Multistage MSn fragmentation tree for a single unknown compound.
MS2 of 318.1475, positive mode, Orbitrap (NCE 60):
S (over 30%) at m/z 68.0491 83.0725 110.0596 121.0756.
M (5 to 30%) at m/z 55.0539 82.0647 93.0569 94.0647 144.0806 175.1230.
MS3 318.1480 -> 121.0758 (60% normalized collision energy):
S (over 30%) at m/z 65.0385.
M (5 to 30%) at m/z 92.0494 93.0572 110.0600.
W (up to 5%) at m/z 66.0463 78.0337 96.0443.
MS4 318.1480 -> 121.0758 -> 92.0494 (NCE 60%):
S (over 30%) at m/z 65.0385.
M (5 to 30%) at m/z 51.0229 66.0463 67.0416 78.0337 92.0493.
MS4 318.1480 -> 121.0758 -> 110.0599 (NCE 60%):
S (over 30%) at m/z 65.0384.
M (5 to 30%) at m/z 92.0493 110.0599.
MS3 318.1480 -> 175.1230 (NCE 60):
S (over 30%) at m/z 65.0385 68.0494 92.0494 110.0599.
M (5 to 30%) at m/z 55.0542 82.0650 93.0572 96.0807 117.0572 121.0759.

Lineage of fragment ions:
C16H21ClN5+ -(C9H12ClN3)-> C7H9N2+ -(CH3N)-> C6H6N+
C16H21ClN5+ -(C5H6ClN3)-> C11H15N2+
Question: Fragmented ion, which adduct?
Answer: [M+H]+
Question: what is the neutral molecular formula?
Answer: C16H20ClN5
Question: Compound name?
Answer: 5-chloro-N-methyl-N-{1-[(pyridin-2-yl)methyl]piperidin-4-yl}pyrimidin-2-amine
Question: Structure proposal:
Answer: CN(c1ncc(Cl)cn1)C1CCN(Cc2ccccn2)CC1
